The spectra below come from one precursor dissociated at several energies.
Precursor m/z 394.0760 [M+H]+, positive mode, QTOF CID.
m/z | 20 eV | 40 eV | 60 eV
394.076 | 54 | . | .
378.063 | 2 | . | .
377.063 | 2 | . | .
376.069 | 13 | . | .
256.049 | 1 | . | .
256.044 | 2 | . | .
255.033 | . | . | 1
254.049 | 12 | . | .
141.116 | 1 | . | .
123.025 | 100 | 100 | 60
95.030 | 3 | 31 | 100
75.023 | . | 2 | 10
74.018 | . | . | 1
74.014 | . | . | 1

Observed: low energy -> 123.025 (C7H4FO+) base peak; high energy -> 95.030 (C6H4F+) base peak.
What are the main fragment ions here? 123.025 C7H4FO+; 95.030 C6H4F+; 75.023 C6H3+. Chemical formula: C21H13ClFN3O2. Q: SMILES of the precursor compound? O=C(Nc1ccc(Cl)cc1-c1nc2ccccc2nc1O)c1cccc(F)c1.
